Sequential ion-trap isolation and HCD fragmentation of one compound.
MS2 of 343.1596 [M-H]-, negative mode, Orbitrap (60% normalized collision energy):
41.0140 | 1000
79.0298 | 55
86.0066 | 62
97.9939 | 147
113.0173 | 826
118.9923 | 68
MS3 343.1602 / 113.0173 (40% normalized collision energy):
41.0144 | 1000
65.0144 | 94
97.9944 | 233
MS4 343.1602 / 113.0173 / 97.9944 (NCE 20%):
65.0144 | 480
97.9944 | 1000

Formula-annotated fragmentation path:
C18H23N4OS-, minus C14H18N2O gives C4H5N2S-, minus CH3 gives C3H2N2S-
FORMULA	C18H24N4OS
SMILES	C1CC(NC(=O)Nc2ncc(C)s2)CCN1CCc1ccccc1
